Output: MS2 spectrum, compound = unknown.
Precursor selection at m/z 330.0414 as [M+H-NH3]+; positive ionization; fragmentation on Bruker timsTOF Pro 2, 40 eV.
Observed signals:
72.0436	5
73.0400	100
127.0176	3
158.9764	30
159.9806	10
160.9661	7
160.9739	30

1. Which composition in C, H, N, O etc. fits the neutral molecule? C13H16Cl2N4O3
2. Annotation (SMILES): CC(Cc1ccc(Cl)cc1Cl)NC(=O)NC(C(N)=O)C(N)=O
